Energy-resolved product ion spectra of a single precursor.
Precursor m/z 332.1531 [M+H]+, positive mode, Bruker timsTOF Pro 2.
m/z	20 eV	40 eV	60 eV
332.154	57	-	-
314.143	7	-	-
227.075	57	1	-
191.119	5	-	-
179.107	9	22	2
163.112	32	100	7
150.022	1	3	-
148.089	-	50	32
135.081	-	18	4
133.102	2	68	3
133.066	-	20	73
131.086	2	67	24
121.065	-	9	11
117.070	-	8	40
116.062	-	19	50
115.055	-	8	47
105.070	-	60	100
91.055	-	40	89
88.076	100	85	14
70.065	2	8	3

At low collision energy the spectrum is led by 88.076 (C4H10NO+); at high energy, 105.070 (C8H9+) takes over.
1. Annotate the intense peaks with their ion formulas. 227.075 C11H15O3S+, 163.112 C11H15O+, 148.089 C10H12O+, 133.102 C10H13+, 131.086 C10H11+, 121.065 C8H9O+, 117.070 C9H9+, 105.070 C8H9+
2. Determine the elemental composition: C15H25NO5S
3. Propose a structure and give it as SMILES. COc1cc(C)c(S(=O)(=O)N(CCO)CCO)cc1C(C)C
4. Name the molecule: N,N-bis(2-hydroxyethyl)-4-methoxy-2-methyl-5-(propan-2-yl)benzene-1-sulfonamide
